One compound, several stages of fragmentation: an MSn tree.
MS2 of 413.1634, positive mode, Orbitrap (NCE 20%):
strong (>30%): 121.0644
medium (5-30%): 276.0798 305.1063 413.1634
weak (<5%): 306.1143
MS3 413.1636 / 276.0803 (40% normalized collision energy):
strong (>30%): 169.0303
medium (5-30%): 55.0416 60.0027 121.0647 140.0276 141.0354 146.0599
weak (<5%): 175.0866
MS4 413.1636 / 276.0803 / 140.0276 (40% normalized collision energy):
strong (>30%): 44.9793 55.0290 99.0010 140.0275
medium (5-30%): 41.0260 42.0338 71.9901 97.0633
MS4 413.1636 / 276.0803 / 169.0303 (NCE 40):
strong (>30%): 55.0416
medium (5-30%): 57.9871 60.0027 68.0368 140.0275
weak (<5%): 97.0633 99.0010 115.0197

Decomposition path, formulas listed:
C21H25N4O3S+, minus C8H11NO gives C13H14N3O2S+, minus C8H8O2 gives C5H6N3S+
C21H25N4O3S+, minus C8H11NO gives C13H14N3O2S+, minus C7H7O gives C6H7N3OS+
1. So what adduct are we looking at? [M+H]+
2. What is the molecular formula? C21H24N4O3S
3. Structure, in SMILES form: COc1ccc(CNC(=O)CSc2nnc(COc3ccccc3C)n2C)cc1
